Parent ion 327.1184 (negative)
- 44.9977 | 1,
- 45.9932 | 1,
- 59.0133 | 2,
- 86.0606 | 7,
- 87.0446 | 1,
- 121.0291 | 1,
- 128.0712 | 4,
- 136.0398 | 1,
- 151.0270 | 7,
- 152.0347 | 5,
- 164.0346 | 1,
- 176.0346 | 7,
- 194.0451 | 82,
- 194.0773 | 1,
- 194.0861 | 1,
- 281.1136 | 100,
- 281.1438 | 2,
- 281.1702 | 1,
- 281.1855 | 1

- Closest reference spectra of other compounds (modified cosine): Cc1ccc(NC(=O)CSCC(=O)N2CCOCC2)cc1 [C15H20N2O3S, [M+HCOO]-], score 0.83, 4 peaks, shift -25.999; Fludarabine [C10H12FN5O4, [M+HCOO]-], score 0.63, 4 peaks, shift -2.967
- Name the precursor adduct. [M+HCOO]-
- Predicted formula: C13H18N2O5
- Elemental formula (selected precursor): C14H19N2O7-
- Give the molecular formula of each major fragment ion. 281.1136 C13H17N2O5-, 194.0451 C9H8NO4-, 176.0346 C9H6NO3-
- Neutral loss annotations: CH2O2 (formic acid from the adduct) to 281.1136
- What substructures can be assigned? amide, alcohol, nitro, benzene ring
- Known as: Corynecin III
- Canonical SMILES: CC(C)C(=O)NC(CO)C(O)c1ccc([N+](=O)[O-])cc1
- MS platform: Orbitrap ID-X
- Energy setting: NCE 15%
